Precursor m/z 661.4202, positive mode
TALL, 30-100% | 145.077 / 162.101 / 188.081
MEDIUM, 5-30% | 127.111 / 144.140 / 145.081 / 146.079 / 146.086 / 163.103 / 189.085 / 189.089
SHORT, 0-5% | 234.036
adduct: [2M+H]+
formula: C18H26N4O2
smiles: Cc1cccc2[nH]c(CNC(=O)NCCCC3CCCCO3)nc12
name: 3-[(4-methyl-1H-1,3-benzodiazol-2-yl)methyl]-1-[3-(oxan-2-yl)propyl]urea
instrument: Bruker timsTOF Pro 2
collision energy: 60 eV
ccs: 262.0
